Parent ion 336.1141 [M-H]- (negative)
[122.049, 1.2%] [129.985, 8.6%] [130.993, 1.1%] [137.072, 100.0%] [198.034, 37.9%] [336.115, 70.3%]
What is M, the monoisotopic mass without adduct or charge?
337.1209
Formula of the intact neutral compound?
C14H19N5O3S
Annotate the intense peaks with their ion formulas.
198.034 C7H8N3O2S-, 137.072 C7H9N2O-
Functional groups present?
sulfonamide; pyridine; pyrrolidine; imidazole
Annotated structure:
CN(C)c1ncccc1OC1CCN(S(=O)(=O)c2c[nH]cn2)C1
Instrument:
Bruker timsTOF Pro 2
Collision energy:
20 eV
Collision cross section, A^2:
178.1
